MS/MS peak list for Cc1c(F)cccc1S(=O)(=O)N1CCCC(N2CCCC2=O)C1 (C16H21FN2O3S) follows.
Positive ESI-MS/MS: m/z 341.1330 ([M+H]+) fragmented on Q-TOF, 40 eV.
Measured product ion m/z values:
m/z: 68.050, 70.065, 82.065, 83.029, 83.073, 86.060, 98.061, 109.045, 123.061, 137.051, 151.123, 167.118, 173.007, 175.003, 202.034, 256.080
Abundance: 7, 2, 13, 3, 26, 6, 6, 100, 2, 4, 3, 3, 43, 2, 14, 15
annotation: C4H6N+, C4H8N+, C5H8N+, -, C5H9N+, C4H8NO+, C5H8NO+, C7H6F+, -, -, C9H15N2+, C9H15N2O+, C7H6FO2S+, -, C8H9FNO2S+, C12H15FNO2S+
